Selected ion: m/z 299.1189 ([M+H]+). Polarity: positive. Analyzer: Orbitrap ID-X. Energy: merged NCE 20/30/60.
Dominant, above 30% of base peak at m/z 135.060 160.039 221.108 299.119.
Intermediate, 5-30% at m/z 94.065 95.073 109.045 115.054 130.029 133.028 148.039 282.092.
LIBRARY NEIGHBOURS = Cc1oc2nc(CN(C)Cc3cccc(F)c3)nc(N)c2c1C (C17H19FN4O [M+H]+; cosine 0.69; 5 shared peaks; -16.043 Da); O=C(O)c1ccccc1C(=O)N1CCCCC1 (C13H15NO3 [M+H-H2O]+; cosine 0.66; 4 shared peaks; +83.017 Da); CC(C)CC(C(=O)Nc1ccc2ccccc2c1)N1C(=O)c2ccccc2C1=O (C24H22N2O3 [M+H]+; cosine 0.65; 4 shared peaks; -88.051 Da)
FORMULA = C17H15FN2O2
FRAGMENTS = 160.039 C9H6NO2+; 135.060 C9H8F+; 109.045 C7H6F+
GROUPS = imide; primary amine; benzene ring; aryl fluoride
SMILES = c1(F)cccc(CC(N)CN2C(=O)c3ccccc3C2=O)c1
